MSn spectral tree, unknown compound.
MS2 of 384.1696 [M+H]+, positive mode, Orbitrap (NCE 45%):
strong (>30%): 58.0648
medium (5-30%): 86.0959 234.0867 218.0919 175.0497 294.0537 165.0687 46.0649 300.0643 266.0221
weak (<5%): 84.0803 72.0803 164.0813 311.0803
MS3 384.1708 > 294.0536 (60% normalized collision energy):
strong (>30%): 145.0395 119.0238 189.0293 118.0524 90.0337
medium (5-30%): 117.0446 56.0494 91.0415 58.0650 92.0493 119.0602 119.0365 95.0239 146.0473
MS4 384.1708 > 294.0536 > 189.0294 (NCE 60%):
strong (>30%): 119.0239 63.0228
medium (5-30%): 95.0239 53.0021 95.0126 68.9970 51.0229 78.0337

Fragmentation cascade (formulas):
C16H26N5O4S+ -(C4H14N2)-> C12H12N3O4S+
Provide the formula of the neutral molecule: C16H25N5O4S. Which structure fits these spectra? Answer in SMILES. Cc1oc(-c2[nH]ncc2C(=O)N(C)C)cc1S(=O)(=O)NCCCN(C)C. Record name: 5-(4-{[3-(DIMETHYLAMINO)PROPYL]SULFAMOYL}-5-METHYLFURAN-2-YL)-N,N-DIMETHYL-1H-PYRAZOLE-4-CARBOXAMIDE.
